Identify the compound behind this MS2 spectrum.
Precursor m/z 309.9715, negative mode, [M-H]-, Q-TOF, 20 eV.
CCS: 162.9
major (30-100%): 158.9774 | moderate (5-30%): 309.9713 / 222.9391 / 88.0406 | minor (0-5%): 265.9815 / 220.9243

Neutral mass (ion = [M-H]-): 309.9715 + 1.0073 = 310.9788 Da.
Elemental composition C10H11Cl2NO4S (+0.6 ppm, RDBE 5), picked from 64 formulas within 10 ppm.
Given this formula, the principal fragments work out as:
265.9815 C9H10Cl2NO2S-, loss of carbon dioxide (CO2)
222.9391 C7H5Cl2O2S-, loss of C3H5NO2
158.9774 C7H5Cl2-, loss of C3H5NO4S
88.0406 C3H6NO2-, loss of C7H4Cl2O2S
Fragment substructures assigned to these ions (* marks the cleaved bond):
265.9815 *CN(C)S(=O)(=O)Cc1c(Cl)cccc1Cl
222.9391 *S(=O)(=O)Cc1c(Cl)cccc1Cl
158.9774 *Cc1c(Cl)cccc1Cl
88.0406 *N(C)CC(=O)O
These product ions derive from CN(CC(=O)O)S(=O)(=O)Cc1c(Cl)cccc1Cl, molecular formula C10H11Cl2NO4S.
